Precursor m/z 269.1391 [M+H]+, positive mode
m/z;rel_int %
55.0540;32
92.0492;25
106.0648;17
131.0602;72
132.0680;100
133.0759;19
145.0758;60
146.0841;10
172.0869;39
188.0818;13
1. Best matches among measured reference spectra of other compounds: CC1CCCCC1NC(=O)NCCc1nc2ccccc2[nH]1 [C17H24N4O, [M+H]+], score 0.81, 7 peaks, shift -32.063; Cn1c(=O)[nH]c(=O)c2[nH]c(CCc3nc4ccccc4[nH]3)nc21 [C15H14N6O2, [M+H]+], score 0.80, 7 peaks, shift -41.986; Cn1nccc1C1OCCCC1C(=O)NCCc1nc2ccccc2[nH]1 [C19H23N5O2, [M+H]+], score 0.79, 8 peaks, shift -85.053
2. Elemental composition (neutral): C15H16N4O
3. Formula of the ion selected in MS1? C15H17N4O+
4. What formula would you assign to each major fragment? 146.0841 C9H10N2+, 145.0758 C9H9N2+, 133.0759 C8H9N2+, 132.0680 C8H8N2+, 131.0602 C8H7N2+, 55.0540 C4H7+
5. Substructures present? benzene ring, imidazole
6. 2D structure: Cc1nc2ccccc2n1Cc1noc(C2(C)CC2)n1
7. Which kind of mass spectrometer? Orbitrap ID-X
8. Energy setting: NCE 60
